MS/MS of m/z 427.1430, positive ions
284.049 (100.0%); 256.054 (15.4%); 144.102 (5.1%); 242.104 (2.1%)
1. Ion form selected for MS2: [M+H]+
2. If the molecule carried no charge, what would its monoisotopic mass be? 426.1362
3. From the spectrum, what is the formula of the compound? C21H22N4O4S
4. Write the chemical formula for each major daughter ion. 284.049 C14H10N3O2S+; 256.054 C13H10N3OS+; 144.102 C7H14NO2+
5. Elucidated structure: Cc1nn(CC(=O)N2CCC3(CC2)OCCO3)c(=O)c2nc(-c3ccccc3)sc12
6. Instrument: Orbitrap ID-X
7. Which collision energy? 20% (normalized)
